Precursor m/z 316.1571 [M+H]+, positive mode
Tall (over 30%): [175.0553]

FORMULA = C16H18FN5O
PRECURSOR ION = C16H19FN5O+
FRAGMENTS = 175.0553 C11H8FO+
SMILES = CCCCn1nnnc1NCc1ccc(-c2ccc(F)cc2)o1
INSTRUMENT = Orbitrap ID-X
COLLISION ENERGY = NCE 20%
